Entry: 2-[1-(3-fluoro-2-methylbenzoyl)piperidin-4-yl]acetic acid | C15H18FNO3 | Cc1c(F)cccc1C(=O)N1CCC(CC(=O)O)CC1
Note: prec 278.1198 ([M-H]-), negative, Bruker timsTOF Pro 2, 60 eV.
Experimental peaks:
MAJOR [above 30% of base peak]: 89.040 [C7H5-]
MODERATE [5-30%]: 109.046 [C7H6F-]
